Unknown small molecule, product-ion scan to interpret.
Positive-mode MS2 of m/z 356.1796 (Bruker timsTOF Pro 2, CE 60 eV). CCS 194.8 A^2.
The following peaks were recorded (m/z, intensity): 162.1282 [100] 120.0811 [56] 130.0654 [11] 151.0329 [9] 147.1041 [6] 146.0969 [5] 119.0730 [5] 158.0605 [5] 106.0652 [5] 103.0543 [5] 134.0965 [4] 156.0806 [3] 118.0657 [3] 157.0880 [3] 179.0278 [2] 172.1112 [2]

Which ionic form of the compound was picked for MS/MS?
[M+H]+
Which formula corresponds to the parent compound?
C20H25N3OS
Best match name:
7-({[2,4-bis(propan-2-yl)phenyl]amino}methyl)-3-methyl-5H-[1,3]thiazolo[3,2-a]pyrimidin-5-one
Inferred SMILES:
Cc1csc2nc(CNc3ccc(C(C)C)cc3C(C)C)cc(=O)n12
